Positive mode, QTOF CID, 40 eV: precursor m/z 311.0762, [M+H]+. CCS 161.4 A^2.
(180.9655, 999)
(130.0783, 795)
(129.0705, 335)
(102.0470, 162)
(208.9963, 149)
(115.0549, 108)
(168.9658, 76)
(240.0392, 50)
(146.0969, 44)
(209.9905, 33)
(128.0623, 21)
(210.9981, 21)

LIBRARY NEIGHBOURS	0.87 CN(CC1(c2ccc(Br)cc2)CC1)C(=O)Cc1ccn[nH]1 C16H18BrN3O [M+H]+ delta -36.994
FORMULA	C14H19BrN2O
NAME	(2R)-2-amino-N-{[1-(4-bromophenyl)cyclopropyl]methyl}-N-methylpropanamide
SMILES	CC(N)C(=O)N(C)CC1(c2ccc(Br)cc2)CC1
